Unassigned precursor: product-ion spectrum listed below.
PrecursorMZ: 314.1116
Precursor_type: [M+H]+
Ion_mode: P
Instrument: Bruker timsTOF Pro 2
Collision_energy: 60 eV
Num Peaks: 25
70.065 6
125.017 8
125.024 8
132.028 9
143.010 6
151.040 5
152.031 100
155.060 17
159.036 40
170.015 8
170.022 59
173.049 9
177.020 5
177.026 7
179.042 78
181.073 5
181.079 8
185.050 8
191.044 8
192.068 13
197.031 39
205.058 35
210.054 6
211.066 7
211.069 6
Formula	C14H14F3N3O2
Smiles	N#Cc1ccc(C(F)(F)F)c(N2CCCC(O)(C(N)=O)C2)c1
Name	1-[5-cyano-2-(trifluoromethyl)phenyl]-3-hydroxypiperidine-3-carboxamide
